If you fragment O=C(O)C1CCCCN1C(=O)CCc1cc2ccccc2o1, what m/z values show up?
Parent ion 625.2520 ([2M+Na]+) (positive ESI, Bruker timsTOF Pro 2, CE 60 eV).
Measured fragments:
x = [106.0670, 152.0685, 213.0526]
rel = [0.08, 0.12, 1.00]
annotation = ["C7H8N+", "C6H11NNaO2+", ""]
